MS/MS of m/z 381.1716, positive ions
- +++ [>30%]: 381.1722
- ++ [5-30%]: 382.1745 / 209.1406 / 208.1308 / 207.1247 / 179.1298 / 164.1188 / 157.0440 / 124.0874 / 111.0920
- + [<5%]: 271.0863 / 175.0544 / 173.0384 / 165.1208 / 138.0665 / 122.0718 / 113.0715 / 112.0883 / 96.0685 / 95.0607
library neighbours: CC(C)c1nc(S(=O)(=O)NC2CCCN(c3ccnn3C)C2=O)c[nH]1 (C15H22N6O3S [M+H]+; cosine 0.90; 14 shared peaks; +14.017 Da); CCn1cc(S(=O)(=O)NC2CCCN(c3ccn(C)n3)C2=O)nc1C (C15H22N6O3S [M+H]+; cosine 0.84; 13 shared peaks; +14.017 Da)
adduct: [M+H]+
formula: C16H24N6O3S
fragments: 209.1406 C10H17N4O+, 207.1247 C10H15N4O+, 179.1298 C9H15N4+, 164.1188 C9H14N3+, 157.0440 C6H9N2OS+, 124.0874 C6H10N3+, 113.0715 C5H9N2O+, 111.0920 C6H11N2+
smiles: Cc1cc(N2CCCC(NS(=O)(=O)c3c[nH]c(C(C)C)n3)C2=O)n(C)n1
instrument: Bruker timsTOF Pro 2
collision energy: stepped 20/40/60 eV
ccs: 189.1
